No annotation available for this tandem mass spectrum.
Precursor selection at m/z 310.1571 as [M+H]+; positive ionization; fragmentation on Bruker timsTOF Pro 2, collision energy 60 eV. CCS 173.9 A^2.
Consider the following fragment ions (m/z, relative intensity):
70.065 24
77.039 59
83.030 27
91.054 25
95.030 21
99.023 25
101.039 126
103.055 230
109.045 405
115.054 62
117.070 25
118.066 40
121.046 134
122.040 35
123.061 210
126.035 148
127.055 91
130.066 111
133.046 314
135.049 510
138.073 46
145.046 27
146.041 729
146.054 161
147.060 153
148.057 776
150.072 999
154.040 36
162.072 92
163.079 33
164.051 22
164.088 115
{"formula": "C15H20FN3O3", "smiles": "C1COC(c2cccc(F)c2)CN1C(C)C(=O)NC(=O)NC"}
